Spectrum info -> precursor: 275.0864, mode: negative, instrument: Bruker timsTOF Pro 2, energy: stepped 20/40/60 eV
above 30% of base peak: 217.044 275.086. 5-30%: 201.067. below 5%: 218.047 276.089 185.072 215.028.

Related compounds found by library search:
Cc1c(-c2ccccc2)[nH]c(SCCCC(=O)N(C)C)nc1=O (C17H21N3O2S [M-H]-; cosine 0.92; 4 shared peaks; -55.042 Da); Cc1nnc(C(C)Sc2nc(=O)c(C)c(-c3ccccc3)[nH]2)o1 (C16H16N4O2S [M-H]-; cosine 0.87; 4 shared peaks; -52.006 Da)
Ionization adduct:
[M-H]-
Predicted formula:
C14H16N2O2S
Elemental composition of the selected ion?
C14H15N2O2S-
Note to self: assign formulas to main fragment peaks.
217.044 C11H9N2OS-, 185.072 C11H9N2O-
Detected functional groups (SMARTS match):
alcohol; thioether; benzene ring; pyrimidine
Structural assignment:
Cc1c(-c2ccccc2)[nH]c(SCCCO)nc1=O
